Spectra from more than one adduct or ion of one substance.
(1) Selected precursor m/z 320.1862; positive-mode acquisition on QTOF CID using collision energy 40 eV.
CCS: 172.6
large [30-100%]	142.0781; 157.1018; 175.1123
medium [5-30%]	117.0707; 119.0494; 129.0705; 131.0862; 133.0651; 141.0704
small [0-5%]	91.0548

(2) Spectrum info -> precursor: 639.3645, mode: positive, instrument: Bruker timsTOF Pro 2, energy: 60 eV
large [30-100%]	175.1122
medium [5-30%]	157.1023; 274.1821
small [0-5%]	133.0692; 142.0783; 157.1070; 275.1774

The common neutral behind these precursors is 319.1789 from 320.1862 as [M+H]+; 319.1786 from 639.3645 as [2M+H]+.
{"formula": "C18H25NO4", "fragments": "from the [M+H]+ precursor, 175.1123 C12H15O+, 157.1018 C12H13+, 142.0781 C11H10+, 141.0704 C11H9+, 129.0705 C10H9+", "smiles": "CC(C)(C)Cc1ccccc1C(=O)N1CCOC(C)(C(=O)O)C1"}
